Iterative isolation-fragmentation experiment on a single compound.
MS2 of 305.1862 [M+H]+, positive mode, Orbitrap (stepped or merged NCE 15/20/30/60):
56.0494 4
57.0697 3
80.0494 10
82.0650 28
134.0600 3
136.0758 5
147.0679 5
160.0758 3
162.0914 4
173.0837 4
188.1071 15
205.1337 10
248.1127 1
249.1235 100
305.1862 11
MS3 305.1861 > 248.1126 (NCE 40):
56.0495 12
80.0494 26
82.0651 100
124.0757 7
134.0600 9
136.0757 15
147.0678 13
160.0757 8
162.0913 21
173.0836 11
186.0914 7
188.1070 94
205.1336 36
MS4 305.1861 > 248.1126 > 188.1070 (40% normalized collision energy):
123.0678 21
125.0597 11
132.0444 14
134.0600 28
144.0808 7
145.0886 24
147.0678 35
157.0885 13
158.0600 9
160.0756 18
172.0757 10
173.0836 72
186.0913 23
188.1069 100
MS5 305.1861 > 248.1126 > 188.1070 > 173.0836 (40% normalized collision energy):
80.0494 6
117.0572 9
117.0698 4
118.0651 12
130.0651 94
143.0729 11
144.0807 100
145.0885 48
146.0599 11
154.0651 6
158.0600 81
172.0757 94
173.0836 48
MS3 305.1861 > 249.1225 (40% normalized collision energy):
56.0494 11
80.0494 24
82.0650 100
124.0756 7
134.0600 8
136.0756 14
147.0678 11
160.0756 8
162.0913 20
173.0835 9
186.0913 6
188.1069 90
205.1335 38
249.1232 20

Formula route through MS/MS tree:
C17H25N2O3+ -(C4H8)-> C13H17N2O3+
Formula: C17H24N2O3
Smiles: COc1cccc(N2CC3CC2CN3C(=O)OC(C)(C)C)c1
